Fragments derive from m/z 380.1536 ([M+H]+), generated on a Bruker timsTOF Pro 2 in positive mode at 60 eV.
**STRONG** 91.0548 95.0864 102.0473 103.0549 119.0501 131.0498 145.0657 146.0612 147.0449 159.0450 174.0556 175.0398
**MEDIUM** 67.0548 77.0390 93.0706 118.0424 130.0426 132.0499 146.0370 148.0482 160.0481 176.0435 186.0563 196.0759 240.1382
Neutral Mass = 379.1453
Formula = C19H25NO5S
Diagnostic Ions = 77.0390 = phenyl
Rdbe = 8
Smiles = COC1CCCCCC1NC(=O)c1oc2ccccc2c1CS(C)(=O)=O
